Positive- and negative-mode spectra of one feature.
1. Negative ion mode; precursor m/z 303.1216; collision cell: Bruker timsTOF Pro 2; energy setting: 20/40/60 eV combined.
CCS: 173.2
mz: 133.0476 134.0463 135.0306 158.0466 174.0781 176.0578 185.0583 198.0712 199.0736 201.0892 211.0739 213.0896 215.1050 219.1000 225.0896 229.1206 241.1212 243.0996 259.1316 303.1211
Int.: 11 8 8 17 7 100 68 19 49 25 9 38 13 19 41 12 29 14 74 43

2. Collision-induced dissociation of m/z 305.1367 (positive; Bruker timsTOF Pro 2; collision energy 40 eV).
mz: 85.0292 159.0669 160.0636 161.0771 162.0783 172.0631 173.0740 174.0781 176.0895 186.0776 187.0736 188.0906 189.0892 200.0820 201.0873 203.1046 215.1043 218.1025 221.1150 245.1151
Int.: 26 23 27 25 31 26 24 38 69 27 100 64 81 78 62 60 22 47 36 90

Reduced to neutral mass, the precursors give 304.1289 from 303.1216 as [M-H]-; 304.1294 from 305.1367 as [M+H]+.
Question: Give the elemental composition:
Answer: C13H16N6O3
Question: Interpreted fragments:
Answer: from the [M-H]- precursor, 259.1316 C12H15N6O-; 225.0896 C11H9N6-; 213.0896 C10H9N6-; 199.0736 C9H7N6-; 185.0583 C8H5N6-
Question: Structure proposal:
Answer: Nc1c(N2CCOC(CC(=O)O)C2)ncnc1-n1cccn1
